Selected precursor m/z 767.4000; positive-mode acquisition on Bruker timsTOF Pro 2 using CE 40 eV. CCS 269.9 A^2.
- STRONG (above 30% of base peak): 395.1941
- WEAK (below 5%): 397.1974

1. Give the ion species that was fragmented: [2M+Na]+
2. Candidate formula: C21H28N2O4
3. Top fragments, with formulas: 395.1941 C21H28N2NaO4+
